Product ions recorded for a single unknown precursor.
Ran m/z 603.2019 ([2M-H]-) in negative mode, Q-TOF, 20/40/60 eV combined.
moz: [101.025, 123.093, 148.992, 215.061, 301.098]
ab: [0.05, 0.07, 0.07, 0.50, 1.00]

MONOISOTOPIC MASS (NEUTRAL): 302.1049
Any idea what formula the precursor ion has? C22H35N8O8S2-
Q: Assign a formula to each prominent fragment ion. 215.061 C7H11N4O2S-, 148.992 C4H5O4S-, 123.093 C7H11N2-
Ion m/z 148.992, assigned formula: C4H5O4S-
Which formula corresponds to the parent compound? C11H18N4O4S
What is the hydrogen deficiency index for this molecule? 5
Structural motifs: carboxylic acid, sulfonamide, piperidine
SMILES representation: O=C(O)CCCS(=O)(=O)N1CCCC(n2ccnn2)C1
